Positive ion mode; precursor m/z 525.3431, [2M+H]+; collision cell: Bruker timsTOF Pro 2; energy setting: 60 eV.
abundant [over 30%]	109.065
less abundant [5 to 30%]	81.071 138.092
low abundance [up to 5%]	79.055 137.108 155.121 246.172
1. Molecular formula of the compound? C15H22N2O2
2. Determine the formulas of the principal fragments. 138.092 C8H12NO+; 109.065 C7H9O+; 81.071 C6H9+; 79.055 C6H7+
3. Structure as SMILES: O=C1CCC(NC(=O)C2C3CCCC32)C2(CCC2)N1
